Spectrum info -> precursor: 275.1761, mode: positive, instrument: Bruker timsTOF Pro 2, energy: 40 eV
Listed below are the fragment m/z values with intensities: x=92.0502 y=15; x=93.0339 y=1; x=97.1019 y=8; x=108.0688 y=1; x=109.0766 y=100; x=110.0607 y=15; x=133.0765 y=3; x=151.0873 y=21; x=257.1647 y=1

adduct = [M+H]+
neutral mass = 274.1681
precursor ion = C16H23N2O2+
formula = C16H22N2O2
rdbe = 7
smiles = c1(NC(=O)CC2CCCCC2)cccc(NC(C)=O)c1
